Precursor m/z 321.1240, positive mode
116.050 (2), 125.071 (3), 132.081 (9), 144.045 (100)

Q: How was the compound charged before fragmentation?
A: [M+H]+
Q: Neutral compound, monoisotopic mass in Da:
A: 320.1161
Q: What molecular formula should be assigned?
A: C19H16N2O3
Q: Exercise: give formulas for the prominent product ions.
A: 144.045 C9H6NO+; 132.081 C9H10N+
Q: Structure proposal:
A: O=C(O)C1Cc2ccccc2CN1C(=O)c1cccc2cc[nH]c12
Q: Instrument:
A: Bruker timsTOF Pro 2
Q: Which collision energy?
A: 20 eV
Q: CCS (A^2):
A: 169.9
